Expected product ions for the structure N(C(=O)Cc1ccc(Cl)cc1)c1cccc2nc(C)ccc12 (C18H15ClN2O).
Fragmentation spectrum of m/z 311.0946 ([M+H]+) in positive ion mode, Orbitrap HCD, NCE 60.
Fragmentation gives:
125.0150 7.5
131.0727 3.9
142.0649 2.5
144.0680 2.4
158.0837 27.7
159.0914 100.0
160.0755 15.4
185.0709 9.1
311.0952 2.4
